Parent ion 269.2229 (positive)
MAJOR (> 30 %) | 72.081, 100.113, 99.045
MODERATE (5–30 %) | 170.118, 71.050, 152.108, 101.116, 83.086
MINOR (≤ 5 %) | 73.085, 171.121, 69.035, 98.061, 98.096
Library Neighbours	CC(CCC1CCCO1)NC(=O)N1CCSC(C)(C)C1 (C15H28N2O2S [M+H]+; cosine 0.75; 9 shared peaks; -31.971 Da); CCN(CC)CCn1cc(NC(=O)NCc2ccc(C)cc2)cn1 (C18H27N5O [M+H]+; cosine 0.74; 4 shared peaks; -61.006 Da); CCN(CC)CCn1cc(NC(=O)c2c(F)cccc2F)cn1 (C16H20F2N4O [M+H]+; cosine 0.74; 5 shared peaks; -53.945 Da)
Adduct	[M+H]+
Formula	C15H28N2O2
Precursor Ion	C15H29N2O2+
Groups	amide; tertiary amine; piperidine
Smiles	CC1CCCN(C(C)(C)CNC(=O)C2CCOC2)C1
Instrument	Bruker timsTOF Pro 2
Collision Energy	40 eV
Ccs	164.4
